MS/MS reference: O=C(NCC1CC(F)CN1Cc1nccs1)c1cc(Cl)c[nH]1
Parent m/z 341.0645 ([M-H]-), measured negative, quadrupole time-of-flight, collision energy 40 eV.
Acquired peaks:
90.0126: 2
100.0673: 10
143.0020: 100 [C5H4ClN2O-]
164.0224: 3
183.0124: 5
184.0123: 21
209.0783: 3
239.0760: 20
257.0253: 2
Collision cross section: 188.9
